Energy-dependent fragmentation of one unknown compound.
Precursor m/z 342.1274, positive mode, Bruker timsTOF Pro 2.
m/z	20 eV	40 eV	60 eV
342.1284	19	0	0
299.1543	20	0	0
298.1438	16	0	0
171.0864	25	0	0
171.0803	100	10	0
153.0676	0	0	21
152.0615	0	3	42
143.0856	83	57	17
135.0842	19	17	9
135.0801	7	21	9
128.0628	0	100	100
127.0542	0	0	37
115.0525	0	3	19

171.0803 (C12H11O+) is most intense at low collision energy but is overtaken by 128.0628 (C10H8+) at high collision energy.
Q: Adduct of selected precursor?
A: [M+H]+
Q: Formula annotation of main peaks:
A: 171.0803 C12H11O+, 143.0856 C11H11+, 128.0628 C10H8+, 127.0542 C10H7+, 115.0525 C9H7+
Q: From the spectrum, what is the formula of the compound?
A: C18H19N3O2S
Q: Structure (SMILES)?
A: CN(Cc1nccs1)C(=O)NC(c1cc2ccccc2o1)C1CC1
Q: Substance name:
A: 1-[(1-benzofuran-2-yl)(cyclopropyl)methyl]-3-methyl-3-[(1,3-thiazol-2-yl)methyl]urea
